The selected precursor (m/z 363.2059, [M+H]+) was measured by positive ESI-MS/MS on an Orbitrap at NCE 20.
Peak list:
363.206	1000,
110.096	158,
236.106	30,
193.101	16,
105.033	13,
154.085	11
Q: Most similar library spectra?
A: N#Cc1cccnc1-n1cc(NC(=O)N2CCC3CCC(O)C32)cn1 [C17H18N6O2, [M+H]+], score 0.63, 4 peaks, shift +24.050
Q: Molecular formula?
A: C23H26N2O2
Q: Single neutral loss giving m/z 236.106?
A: C7H13NO
Q: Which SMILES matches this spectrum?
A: O=C(OC1CN2CCC1CC2)N1CCc2ccccc2C1c1ccccc1
Q: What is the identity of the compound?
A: Solifenacin
